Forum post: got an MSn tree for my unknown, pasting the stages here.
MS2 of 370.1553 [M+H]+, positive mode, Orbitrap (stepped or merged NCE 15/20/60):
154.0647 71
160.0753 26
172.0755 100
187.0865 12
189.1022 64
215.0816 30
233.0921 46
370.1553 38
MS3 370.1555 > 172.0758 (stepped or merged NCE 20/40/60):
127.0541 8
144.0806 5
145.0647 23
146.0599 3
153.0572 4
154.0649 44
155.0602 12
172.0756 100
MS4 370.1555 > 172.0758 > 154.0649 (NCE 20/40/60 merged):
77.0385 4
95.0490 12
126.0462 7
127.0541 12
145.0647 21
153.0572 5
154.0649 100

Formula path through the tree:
C20H21FN3O3+ -(C9H11FN2O2)-> C11H10NO+ -(H2O)-> C11H8N+
1. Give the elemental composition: C20H20FN3O3
2. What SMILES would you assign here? COc1cc(F)cc(CNC(=O)N2CCC3(C2)C(=O)Nc2ccccc23)c1
